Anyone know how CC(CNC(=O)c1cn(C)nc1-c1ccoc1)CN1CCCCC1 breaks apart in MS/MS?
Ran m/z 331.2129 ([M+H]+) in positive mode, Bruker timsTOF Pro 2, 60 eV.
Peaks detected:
#M/Z;Rel. Int.;ion
175.0509;1000;C9H7N2O2+
147.0563;842;C8H7N2O+
119.0610;134;C7H7N2+
92.0498;42;
106.0295;40;
134.0244;34;
CCS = 180.0
